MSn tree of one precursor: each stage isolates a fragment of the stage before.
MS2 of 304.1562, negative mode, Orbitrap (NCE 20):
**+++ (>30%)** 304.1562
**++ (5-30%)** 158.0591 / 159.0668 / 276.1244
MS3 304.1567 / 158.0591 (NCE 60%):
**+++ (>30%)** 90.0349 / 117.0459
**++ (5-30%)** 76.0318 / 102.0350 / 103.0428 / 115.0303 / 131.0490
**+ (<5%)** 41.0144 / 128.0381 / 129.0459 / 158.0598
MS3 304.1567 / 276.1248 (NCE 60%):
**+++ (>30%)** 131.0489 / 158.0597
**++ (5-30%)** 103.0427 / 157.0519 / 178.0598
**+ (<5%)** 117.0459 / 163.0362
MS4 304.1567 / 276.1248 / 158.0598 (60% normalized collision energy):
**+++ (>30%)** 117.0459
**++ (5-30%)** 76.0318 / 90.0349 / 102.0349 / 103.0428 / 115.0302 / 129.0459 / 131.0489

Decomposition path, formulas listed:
C18H18N5-, minus C10H12N gives C8H6N4-
C18H18N5-, minus C2H4 gives C16H14N5-, minus C8H8N gives C8H6N4-
Adduct: [M-H]-
Formula: C18H19N5
Smiles: c1cc(NCc2ccc(C3CCC3)nc2)cc(-c2ncn[nH]2)c1
